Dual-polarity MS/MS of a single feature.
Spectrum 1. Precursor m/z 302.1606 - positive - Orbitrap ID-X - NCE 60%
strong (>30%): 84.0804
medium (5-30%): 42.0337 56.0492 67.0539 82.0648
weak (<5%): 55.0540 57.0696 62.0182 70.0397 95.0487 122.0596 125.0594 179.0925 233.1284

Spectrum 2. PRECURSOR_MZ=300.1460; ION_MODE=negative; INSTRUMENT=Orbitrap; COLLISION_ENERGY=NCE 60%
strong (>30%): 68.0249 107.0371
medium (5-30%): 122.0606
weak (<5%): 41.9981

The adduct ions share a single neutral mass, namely 301.1533 from 302.1606 as [M+H]+; 301.1533 from 300.1460 as [M-H]-.
Provide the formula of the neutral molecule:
C15H19N5O2
What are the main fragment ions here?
from the [M+H]+ precursor, 84.0804 C5H10N+, 82.0648 C5H8N+, 67.0539 C5H7+, 56.0492 C3H6N+, 42.0337 C2H4N+
Report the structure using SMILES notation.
COc1cccc(NC(=O)N2CCCC2Cn2cncn2)c1
